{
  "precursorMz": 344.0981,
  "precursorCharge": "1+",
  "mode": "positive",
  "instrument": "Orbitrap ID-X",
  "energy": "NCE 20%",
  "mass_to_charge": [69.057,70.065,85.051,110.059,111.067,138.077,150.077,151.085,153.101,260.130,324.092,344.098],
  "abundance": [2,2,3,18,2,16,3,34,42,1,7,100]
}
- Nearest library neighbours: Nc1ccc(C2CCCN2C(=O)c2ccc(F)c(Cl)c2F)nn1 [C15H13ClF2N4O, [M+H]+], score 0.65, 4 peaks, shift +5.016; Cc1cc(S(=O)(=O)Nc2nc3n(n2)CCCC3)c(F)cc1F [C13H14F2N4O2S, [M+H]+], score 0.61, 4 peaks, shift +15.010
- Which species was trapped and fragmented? [M+H]+
- What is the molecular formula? C13H15F2N5O2S
- Give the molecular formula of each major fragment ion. 324.092 C13H15FN5O2S+; 153.101 C6H11N5+; 151.085 C6H9N5+; 150.077 C6H8N5+; 138.077 C5H8N5+; 110.059 C4H6N4+
- Functional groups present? sulfonamide; benzene ring; piperazine
- Which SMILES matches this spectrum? O=S(=O)(c1cccc(C(F)F)c1)N1CCN(c2ncn[nH]2)CC1
